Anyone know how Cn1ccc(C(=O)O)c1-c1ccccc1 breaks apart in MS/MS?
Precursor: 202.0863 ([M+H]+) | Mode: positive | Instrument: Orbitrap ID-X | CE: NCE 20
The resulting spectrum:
ion 143.0730: 5 | ion 158.0964: 84 | ion 184.0757: 100 | ion 202.0863: 16
